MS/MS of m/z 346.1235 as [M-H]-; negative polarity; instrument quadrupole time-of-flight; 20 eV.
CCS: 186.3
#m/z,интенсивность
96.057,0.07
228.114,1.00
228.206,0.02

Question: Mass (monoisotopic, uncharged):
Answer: 347.1304
Question: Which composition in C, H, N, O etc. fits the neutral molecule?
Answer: C17H21N3O3S
Question: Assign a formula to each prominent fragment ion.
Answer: 228.114 C13H14N3O-; 96.057 C4H6N3-
Question: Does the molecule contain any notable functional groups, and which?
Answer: amide, sulfone, benzene ring, pyrazole
Question: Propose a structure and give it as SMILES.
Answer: Cc1cc(NC(=O)CCc2ccccc2)n(C2CCS(=O)(=O)C2)n1
